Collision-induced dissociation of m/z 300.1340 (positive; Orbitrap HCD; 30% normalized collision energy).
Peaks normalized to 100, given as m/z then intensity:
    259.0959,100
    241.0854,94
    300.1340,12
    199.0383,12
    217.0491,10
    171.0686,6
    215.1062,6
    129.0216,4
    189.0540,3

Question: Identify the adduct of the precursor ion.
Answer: [M+H]+
Question: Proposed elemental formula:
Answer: C11H18ClN7O
Question: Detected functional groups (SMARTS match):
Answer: guanidine, aryl chloride
Question: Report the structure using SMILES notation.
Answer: CCN(c1nc(N)c(C(=O)N=C(N)N)nc1Cl)C(C)C
Question: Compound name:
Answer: EIPA
